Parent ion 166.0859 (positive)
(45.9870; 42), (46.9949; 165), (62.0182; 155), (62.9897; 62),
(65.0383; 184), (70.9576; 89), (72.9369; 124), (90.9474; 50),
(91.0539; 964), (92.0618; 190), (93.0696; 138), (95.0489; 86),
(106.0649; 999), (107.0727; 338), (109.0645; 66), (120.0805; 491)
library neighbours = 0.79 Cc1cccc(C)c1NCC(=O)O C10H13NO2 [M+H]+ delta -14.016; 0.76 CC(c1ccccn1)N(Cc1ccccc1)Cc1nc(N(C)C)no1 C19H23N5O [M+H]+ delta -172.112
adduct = [M+H]+
neutral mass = 165.0790
candidate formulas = C9H11NO2 (-2.2 ppm), C4H12ClN5 (+3.0 ppm)
formula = C9H11NO2
fragments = 120.0805 C8H10N+, 107.0727 C7H9N+, 106.0649 C7H8N+, 92.0618 C7H8+, 91.0539 C7H7+
smiles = Cc1ccc(NCC(=O)O)cc1
name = p-Tolylamino-acetic acid
instrument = Orbitrap ID-X
collision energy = NCE 60%
